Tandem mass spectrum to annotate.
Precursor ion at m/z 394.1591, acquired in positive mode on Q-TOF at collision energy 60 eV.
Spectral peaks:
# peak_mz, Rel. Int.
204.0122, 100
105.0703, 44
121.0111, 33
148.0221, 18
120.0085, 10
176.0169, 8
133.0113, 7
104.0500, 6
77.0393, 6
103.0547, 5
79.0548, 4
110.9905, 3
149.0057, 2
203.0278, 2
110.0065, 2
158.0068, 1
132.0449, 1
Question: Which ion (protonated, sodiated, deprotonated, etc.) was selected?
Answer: [M+H]+
Question: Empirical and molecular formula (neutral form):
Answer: C22H23N3O2S
Question: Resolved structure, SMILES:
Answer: Cc1ccccc1CN1CCN(C(=O)c2ccc(-c3cccs3)[nH]c2=O)CC1
Question: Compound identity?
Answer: 3-{4-[(2-methylphenyl)methyl]piperazine-1-carbonyl}-6-(thiophen-2-yl)-1,2-dihydropyridin-2-one
